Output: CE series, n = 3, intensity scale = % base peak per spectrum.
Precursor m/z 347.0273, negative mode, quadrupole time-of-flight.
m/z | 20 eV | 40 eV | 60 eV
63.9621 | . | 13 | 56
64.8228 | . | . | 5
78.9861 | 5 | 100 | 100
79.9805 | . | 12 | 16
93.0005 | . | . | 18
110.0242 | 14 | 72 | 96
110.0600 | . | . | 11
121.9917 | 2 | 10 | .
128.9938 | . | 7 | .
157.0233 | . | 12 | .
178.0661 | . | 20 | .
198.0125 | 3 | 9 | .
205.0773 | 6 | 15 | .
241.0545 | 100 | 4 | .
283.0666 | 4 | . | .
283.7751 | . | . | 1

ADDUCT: [M-H]-
FRAGMENTS: 205.0773 C11H10FN2O-, 157.0233 C8H7ClF-, 121.9917 C2H4NO3S-, 110.0242 C5H4NO2-, 93.0005 C2H5O2S-, 78.9861 CH3O2S-, 63.9621 O2S-
FORMULA: C13H14ClFN2O4S
SMILES: CN(Cc1ccc(F)cc1Cl)C(=O)C1CS(=O)(=O)CC(=O)N1
NAME: (3R)-N-[(2-chloro-4-fluorophenyl)methyl]-N-methyl-1,1,5-trioxo-1lambda6-thiomorpholine-3-carboxamide
